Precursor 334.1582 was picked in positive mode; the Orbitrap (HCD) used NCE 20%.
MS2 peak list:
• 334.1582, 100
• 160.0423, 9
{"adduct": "[M+H]+", "formula": "C17H23N3O2S", "fragments": "160.0423 C6H10NO2S+", "smiles": "CC(C)(C)c1nc2ccccc2n1C1CN(S(=O)(=O)C2CC2)C1"}
